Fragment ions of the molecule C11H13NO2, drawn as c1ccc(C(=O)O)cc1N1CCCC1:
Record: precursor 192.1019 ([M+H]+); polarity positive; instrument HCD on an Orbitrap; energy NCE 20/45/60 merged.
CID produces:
strong (>30%): 150.055 192.102
medium (5-30%): 65.038 79.054 95.049 104.049 106.065 118.065
weak (<5%): 55.054 132.044
